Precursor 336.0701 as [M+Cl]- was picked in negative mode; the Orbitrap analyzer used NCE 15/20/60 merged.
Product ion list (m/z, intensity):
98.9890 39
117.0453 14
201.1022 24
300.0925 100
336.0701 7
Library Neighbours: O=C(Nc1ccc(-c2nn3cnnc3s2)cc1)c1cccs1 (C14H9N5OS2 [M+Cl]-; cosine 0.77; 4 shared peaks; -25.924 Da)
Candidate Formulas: C12H22Cl2FNO2 (-1.5 ppm), C11H13F6N3 (-2.2 ppm), C8H14F3N5O4 (+3.0 ppm), C14H15N5OS (+3.2 ppm); 19 CHNOPSFCl formulas within 5 ppm
Formula: C14H15N5OS
Fragments: 300.0925 C14H14N5OS-
Rdbe: 10
Groups: amide; benzene ring
Smiles: CC(C)CC(=O)Nc1cccc(-c2nn3cnnc3s2)c1
